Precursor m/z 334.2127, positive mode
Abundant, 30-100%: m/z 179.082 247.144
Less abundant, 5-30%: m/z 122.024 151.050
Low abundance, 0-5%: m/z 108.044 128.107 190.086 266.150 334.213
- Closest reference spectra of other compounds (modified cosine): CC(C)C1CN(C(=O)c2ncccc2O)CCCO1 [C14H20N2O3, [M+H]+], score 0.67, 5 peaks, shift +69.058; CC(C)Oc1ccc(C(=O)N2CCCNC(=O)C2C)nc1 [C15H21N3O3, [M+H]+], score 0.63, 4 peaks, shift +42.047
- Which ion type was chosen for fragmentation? [M+H]+
- Formula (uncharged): C18H27N3O3
- Assign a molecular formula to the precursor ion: C18H28N3O3+
- Structure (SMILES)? O=C(NCCCN1CCOCC1)c1ccnc(OC2CCCC2)c1
- Instrument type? Orbitrap ID-X
- Which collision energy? 45% (normalized)
